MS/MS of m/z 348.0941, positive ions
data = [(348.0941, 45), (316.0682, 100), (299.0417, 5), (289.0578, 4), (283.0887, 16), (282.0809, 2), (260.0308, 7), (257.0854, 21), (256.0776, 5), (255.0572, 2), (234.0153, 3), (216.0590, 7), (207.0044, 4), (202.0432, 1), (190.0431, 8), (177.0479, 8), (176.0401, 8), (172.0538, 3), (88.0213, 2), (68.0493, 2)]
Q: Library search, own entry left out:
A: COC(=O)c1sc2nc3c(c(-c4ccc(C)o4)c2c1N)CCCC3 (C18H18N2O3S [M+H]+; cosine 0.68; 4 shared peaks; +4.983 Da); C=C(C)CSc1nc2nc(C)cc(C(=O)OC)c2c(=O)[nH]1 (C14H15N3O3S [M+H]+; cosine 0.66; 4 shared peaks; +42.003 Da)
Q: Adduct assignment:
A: [M+H]+
Q: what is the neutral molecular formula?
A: C15H17N5OS2
Q: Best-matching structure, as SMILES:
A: COCc1nsc(N2CCN(c3nc4ccccc4s3)CC2)n1
Q: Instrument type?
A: Orbitrap ID-X
Q: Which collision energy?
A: NCE 30
